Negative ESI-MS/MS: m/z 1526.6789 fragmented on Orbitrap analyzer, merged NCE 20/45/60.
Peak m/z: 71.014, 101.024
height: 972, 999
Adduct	[M]-
Neutral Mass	1526.6777
Formula	C70H110O36
Fragments	101.024 C4H5O3-; 71.014 C3H3O2-
Rdbe	16
Class	Prenol lipids / Terpene glycosides
Smiles	CC1OC(OC2C(O)C(OC(=O)C34CCC(C)(C)CC3C3=CCC5C6(C)CCC(OC7OC(C(=O)O)C(O)C(OC8OCC(O)C(O)C8O)C7OC7OC(CO)C(O)C(O)C7O)C(C)(C=O)C6CCC5(C)C3(C)CC4O)OC(C)C2OC2OC(C)C(OC3OCC(O)C(O)C3O)C(O)C2O)C(O)C(O)C1O
